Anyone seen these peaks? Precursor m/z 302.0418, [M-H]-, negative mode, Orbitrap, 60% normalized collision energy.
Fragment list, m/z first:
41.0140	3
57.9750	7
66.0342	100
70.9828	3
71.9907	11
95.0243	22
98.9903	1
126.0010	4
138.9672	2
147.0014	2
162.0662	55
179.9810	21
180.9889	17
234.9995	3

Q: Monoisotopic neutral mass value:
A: 303.0500
Q: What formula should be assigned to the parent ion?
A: C14H12N3OS2-
Q: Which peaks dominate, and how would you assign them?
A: 234.9995 C10H7N2OS2-, 180.9889 C7H5N2S2-, 179.9810 C7H4N2S2-, 126.0010 C5H4NOS-, 66.0342 C4H4N-
Q: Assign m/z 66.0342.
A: C4H4N-
Q: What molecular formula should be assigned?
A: C14H13N3OS2
Q: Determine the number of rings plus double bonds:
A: 10
Q: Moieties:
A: amide; thiophene; thiazole
Q: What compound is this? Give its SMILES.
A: O=C(CCn1cccc1)Nc1nc(-c2cccs2)cs1
